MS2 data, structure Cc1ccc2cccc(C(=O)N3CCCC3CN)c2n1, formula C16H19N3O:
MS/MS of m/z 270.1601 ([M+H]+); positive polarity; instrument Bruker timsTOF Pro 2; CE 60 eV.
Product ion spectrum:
**BIG PEAKS [above 30% of base peak]** 115.0548, 142.0657
**MID-SIZE PEAKS [5-30%]** 170.0613, 116.0502, 140.0500, 141.0582
**SMALL PEAKS [below 5%]** 89.0391, 84.0810
Collision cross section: 255.7
